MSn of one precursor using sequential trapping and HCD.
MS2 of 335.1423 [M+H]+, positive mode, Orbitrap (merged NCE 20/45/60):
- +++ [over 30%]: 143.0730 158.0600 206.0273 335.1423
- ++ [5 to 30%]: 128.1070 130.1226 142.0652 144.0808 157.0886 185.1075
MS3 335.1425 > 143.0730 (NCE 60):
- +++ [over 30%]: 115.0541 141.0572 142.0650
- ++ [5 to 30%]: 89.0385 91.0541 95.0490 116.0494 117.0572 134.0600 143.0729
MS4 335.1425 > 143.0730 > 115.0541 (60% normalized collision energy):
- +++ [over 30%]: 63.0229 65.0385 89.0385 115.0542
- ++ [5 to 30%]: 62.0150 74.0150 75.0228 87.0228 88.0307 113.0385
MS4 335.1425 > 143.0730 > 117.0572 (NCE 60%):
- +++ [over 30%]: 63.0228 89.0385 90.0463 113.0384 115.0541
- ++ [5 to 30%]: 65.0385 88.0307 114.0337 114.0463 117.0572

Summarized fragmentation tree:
C17H23N2O3S+ -(C7H14NO3S)-> C10H9N+ -(CH2N)-> C9H7+
C17H23N2O3S+ -(C7H14NO3S)-> C10H9N+ -(C2H2)-> C8H7N+
What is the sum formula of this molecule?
C17H22N2O3S
Resolved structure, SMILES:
CCC1(C)COCCN1S(=O)(=O)c1c(C)ccc2ncccc12
